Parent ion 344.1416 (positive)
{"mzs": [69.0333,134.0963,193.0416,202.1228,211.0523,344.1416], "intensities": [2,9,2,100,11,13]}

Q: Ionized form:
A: [M+H]+
Q: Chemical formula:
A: C20H22ClNO2
Q: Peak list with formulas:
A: 211.0523 C11H12ClO2+, 202.1228 C13H16NO+, 134.0963 C9H12N+
Q: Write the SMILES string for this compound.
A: Cc1cc(Cl)ccc1OCCCC(=O)N1CCCc2ccccc21
Q: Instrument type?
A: Orbitrap ID-X
Q: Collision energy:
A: NCE 20%
